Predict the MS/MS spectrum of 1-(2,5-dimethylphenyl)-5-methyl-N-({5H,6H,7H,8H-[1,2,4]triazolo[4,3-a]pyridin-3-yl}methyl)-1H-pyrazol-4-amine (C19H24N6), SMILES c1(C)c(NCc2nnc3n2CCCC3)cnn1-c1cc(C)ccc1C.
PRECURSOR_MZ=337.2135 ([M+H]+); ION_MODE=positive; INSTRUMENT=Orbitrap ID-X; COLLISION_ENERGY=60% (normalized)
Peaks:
Major (above 30% of base peak) | 124.0865
Moderate (5-30%) | 100.0501 / 136.0866 / 214.1337
Minor (below 5%) | 82.0396 / 96.0552 / 146.0960 / 157.0756
